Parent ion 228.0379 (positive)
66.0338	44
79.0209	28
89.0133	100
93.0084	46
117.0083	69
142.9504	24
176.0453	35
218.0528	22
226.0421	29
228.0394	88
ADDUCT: [M+H-H2O]+
FORMULA: C9H6F3N3O2
SMILES: Cc1cc(C(F)(F)F)n2ncc(C(=O)O)c2n1
INSTRUMENT: Orbitrap ID-X, MSn scans merged into one pseudo-MS2
COLLISION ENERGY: merged NCE 20/40/45/60
